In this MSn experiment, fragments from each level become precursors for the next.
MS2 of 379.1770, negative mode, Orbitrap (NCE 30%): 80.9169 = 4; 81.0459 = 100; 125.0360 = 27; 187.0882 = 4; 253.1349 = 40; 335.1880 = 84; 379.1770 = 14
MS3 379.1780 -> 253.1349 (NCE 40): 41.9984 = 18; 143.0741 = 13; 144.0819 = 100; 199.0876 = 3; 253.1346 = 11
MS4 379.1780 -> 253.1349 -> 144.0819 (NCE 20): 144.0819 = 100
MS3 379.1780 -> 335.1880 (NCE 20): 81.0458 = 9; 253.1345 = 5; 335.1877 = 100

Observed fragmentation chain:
C21H23N4O3- -(C5H6N2O2)-> C16H17N2O- -(C6H7NO)-> C10H10N-
C21H23N4O3- -(CO2)-> C20H23N4O-
So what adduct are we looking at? [M-H]-. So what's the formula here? C21H24N4O3. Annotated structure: Cc1cc(C)c2cc(C(=O)N3CCC(n4ncc(C(=O)O)c4C)CC3)[nH]c2c1.
